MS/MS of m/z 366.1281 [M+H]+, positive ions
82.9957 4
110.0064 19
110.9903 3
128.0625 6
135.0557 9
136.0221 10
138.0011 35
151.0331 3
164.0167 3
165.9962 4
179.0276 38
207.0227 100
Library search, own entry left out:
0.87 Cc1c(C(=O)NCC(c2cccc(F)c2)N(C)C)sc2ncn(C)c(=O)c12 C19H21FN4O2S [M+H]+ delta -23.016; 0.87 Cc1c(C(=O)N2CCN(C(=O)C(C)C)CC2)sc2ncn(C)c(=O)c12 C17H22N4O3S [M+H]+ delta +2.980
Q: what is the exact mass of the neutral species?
365.1198
What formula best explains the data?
C20H19N3O2S
Formula, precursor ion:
C20H20N3O2S+
For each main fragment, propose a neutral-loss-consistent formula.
179.0276 C8H7N2OS+; 128.0625 C10H8+
Detected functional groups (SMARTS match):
amide; benzene ring; thiophene; pyrimidine
Please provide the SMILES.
C1=C(c2ccccc2)CCN(C(=O)c2sc3nc(C)[nH]c(=O)c3c2C)C1
Instrument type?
Bruker timsTOF Pro 2
Collision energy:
60 eV
Collision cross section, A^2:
192.7
